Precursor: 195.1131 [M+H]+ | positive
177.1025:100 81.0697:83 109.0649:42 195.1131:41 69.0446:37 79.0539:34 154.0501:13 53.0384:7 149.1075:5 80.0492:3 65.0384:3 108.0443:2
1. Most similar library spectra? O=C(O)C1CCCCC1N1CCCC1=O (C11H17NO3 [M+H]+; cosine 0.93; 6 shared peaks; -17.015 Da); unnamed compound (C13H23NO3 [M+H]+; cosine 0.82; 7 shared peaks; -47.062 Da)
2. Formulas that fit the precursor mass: C10H14N2O2 (+1.5 ppm), C7H15FN2O3 (-4.4 ppm)
3. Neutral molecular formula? C10H14N2O2
4. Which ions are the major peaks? 177.1025 C10H13N2O+; 149.1075 C9H13N2+; 109.0649 C7H9O+; 81.0697 C6H9+; 80.0492 C5H6N+; 79.0539 C6H7+; 69.0446 C3H5N2+; 53.0384 C4H5+
5. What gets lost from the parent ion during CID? H2O (water) to 177.1025; CH2O2 (formic acid (or H2O + CO)) to 149.1075
6. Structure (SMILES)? C1CCCC(n2cccn2)C1C(=O)O
7. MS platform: Orbitrap ID-X
8. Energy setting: stepped or merged NCE 20/30/60
